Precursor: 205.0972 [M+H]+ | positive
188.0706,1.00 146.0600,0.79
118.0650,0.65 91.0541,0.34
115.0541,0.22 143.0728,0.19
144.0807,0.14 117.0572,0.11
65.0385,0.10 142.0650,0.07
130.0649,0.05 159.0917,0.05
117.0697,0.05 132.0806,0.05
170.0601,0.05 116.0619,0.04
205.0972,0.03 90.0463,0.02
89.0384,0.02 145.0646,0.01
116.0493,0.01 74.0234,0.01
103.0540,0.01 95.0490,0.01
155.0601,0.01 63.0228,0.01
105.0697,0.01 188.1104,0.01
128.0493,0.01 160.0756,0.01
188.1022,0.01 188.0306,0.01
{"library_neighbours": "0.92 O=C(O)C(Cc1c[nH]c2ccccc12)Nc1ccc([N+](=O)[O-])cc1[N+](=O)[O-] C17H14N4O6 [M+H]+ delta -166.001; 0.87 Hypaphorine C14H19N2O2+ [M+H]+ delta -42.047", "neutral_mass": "204.0899", "candidate_formulas": "C11H12N2O2 (+0.2 ppm), C6H13ClN6 (+4.4 ppm)", "formula": "C11H12N2O2", "precursor_ion": "C11H13N2O2+", "fragments": "188.0706 C11H10NO2+, 144.0807 C10H10N+, 143.0728 C10H9N+, 118.0650 C8H8N+, 115.0541 C9H7+", "class": "Organoheterocyclic compounds > Indoles and derivatives > Indolyl carboxylic acids and derivatives", "groups": "carboxylic acid; primary amine; benzene ring; indole", "smiles": "NC(Cc1c[nH]c2ccccc12)C(=O)O", "name": "D-Tryptophan", "instrument": "Orbitrap ID-X, MSn scans merged into one pseudo-MS2", "collision_energy": "merged NCE 15/20/40/60"}
